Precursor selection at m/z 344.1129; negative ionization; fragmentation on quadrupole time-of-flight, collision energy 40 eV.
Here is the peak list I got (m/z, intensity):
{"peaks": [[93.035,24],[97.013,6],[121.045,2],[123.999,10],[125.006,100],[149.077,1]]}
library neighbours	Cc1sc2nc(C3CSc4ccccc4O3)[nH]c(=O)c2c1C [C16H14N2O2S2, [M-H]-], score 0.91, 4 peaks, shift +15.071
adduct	[M-H]-
neutral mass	345.1199
formula	C19H20FNO2S
fragments	125.006 C6H5OS-, 123.999 C6H4OS-, 93.035 C6H5O-
rdbe	10
smiles	O=C(NCCS(=O)c1ccccc1)C1(c2cccc(F)c2)CCC1
name	N-[2-(benzenesulfinyl)ethyl]-1-(3-fluorophenyl)cyclobutane-1-carboxamide
